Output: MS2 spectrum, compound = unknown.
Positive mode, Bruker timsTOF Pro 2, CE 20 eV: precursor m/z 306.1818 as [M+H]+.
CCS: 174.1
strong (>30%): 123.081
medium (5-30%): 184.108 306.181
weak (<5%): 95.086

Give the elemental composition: C16H23N3O3. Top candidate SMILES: Cn1cc(OC2COCC2NC(=O)C=C2CCCCC2)cn1.
